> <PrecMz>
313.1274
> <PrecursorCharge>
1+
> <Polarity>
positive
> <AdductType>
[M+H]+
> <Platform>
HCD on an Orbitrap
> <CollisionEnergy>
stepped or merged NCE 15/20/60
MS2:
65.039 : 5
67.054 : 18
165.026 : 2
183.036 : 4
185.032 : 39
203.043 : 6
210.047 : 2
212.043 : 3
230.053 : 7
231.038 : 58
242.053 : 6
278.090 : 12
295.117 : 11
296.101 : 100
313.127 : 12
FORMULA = C14H15F3N4O
SMILES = NC(CNC(=O)c1cccn2cc(C(F)(F)F)nc12)C1CC1
